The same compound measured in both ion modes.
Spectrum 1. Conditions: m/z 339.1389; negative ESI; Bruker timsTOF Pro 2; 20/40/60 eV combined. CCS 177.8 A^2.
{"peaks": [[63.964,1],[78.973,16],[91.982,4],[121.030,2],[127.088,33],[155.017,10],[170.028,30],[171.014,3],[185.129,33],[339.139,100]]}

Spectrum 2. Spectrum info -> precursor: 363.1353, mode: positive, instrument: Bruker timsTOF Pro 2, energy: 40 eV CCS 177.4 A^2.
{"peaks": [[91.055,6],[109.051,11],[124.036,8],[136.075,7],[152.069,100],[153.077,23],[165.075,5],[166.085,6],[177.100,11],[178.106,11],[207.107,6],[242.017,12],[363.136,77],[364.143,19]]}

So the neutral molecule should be 340.1462 from 339.1389 as [M-H]-; 340.1461 from 363.1353 as [M+Na]+.
{"formula": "C16H24N2O4S", "fragments": "from the [M+Na]+ precursor, 177.100 C8H14N2NaO+, 153.077 C6H12NNaO2+, 152.069 C6H11NNaO2+, 136.075 C8H10NO+, 124.036 C4H7NNaO2+", "smiles": "O=C(NCCCO)C1CCN(S(=O)(=O)Cc2ccccc2)CC1"}
